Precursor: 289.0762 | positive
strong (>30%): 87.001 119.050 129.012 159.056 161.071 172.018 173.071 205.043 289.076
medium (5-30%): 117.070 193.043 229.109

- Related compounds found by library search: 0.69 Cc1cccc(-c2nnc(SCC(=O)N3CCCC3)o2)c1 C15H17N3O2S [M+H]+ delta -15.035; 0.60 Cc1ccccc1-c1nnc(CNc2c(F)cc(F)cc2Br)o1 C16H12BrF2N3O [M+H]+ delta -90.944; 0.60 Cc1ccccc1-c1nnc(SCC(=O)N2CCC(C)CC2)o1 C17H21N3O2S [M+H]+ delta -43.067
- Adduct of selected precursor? [M+H]+
- Proposed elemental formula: C13H12N4O2S
- Can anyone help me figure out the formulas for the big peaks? 159.056 C9H7N2O+; 129.012 C4H5N2OS+; 87.001 C2H3N2S+
- Loss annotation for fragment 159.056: C4H6N2OS
- Suggested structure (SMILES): Cc1nnc(CSc2nnc(-c3ccccc3C)o2)o1
- Instrument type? Bruker timsTOF Pro 2
- Collision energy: 20 eV
- Collision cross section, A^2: 165.8
